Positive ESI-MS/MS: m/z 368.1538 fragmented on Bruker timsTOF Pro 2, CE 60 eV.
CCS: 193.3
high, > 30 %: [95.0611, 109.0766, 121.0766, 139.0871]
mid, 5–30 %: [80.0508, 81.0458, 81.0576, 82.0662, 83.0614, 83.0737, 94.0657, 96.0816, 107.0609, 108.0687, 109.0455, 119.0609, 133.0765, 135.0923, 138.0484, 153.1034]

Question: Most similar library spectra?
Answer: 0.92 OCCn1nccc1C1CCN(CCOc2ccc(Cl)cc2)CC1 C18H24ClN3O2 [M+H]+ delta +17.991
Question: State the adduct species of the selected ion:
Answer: [M+H]+
Question: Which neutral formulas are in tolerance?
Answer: C18H23ClFN3O2 (+0.7 ppm), C13H25F4NO4S (+6.8 ppm), C16H25N5OS2 (-9.6 ppm), C10H24F3N5O4S (-9.8 ppm); 74 CHNOPSFCl formulas within 10 ppm
Question: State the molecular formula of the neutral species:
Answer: C18H23ClFN3O2
Question: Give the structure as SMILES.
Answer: OCCn1nccc1C1CCN(CCOc2ccc(Cl)c(F)c2)CC1
